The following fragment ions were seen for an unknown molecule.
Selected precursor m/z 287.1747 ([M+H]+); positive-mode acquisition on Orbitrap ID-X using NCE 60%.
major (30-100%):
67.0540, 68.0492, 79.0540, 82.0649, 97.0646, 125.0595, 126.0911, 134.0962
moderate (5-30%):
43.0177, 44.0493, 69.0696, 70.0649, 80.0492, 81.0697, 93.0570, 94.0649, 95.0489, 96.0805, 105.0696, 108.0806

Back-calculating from [M+H]+, 287.1747 - 1.0073 yields a neutral mass of 286.1674 Da.
Entry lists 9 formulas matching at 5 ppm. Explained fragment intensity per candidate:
C12H23ClN6 +0.5 ppm, 66%
C7H20F2N8O2 -1.1 ppm, 21%
C17H22N2O2 -2.5 ppm, 100%
C10H19FN8O +2.9 ppm, 95%
C10H22N8S -4.9 ppm, 66%
m/z 125.0595: C7H9O2+ (C17H22N2O2); unassigned (C10H19FN8O).
Taking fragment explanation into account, C17H22N2O2 ranks highest (-2.5 ppm; RDBE 8).
Candidate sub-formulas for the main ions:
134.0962 C9H12N+, loss of C8H11NO2
126.0911 C7H12NO+, loss of C10H11NO
97.0646 C6H9O+, loss of C11H14N2O
82.0649 C5H8N+, loss of C12H15NO2
67.0540 C5H7+, loss of C12H16N2O2
Annotated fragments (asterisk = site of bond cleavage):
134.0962 *N1CCc2ccccc2C1
126.0911 *C12CNCC1CCOC2
Everything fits O=C(N1CCc2ccccc2C1)C12CNCC1CCOC2, a C17H22N2O2 molecule.
